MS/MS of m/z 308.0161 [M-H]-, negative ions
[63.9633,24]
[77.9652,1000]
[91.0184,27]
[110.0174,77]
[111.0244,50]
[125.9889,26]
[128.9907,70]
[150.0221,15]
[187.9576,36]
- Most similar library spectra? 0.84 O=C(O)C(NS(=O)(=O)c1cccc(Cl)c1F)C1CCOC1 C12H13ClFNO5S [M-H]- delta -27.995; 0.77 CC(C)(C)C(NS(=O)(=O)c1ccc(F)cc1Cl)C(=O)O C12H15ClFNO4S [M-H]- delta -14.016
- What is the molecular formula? C11H13ClFNO4S
- In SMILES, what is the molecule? CC(C)C(NS(=O)(=O)c1c(F)cccc1Cl)C(=O)O
- Instrument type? Bruker timsTOF Pro 2
- Collision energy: 60 eV
- Collision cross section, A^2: 221.5
